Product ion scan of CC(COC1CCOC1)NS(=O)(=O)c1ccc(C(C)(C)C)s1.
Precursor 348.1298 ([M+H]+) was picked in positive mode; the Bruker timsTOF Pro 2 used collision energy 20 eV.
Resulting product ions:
intense (>30%): 203.020,260.078,278.089,348.131
moderate (5-30%): 71.050,128.108,220.047,284.169
faint (<5%): 214.127,330.120
CCS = 180.3
